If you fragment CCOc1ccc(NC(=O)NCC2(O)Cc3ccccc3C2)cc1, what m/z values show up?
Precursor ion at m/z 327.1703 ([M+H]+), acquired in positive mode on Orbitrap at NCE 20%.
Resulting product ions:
119.0853 36 C9H11+
129.0697 589 C10H9+
146.0962 557 C10H12N+
164.1069 145 C10H14NO+
193.0970 999 C10H13N2O2+
309.1597 421 C19H21N2O2+
327.1700 82 C19H23N2O3+
